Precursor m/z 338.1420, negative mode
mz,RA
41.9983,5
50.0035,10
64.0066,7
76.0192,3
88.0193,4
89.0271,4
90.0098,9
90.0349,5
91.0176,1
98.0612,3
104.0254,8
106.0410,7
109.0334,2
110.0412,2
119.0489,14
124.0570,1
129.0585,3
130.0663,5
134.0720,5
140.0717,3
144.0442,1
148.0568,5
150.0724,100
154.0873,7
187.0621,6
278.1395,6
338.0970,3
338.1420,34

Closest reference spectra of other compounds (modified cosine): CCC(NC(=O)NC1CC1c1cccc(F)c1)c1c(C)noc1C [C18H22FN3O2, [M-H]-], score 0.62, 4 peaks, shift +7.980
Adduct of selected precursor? [M-H]-
Write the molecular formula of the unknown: C18H18FN5O
Precursor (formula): C18H17FN5O-
Give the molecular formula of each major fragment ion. 187.0621 C9H7N4O-; 150.0724 C9H9FN-; 148.0568 C9H7FN-; 106.0410 C5H4N3-; 104.0254 C5H2N3-; 90.0349 C6H4N-; 64.0066 C3N2-; 50.0035 C3N-
functional_groups: amide; benzene ring; pyrazole; aryl fluoride
Give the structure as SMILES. Cn1cc(-c2nn(C)cc2C(=O)Nc2ccc(F)c(C3CC3)c2)cn1
MS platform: Orbitrap ID-X, MSn scans merged into one pseudo-MS2
CE: merged NCE 20/30/40/60
